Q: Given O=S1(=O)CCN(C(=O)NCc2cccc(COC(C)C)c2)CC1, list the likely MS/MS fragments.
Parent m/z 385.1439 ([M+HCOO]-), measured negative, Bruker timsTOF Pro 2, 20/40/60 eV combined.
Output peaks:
high, 30-100%: m/z 134.028,339.138
mid, 5-30%: m/z 221.129,247.146
low, 0-5%: m/z 204.102
CCS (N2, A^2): 266.6
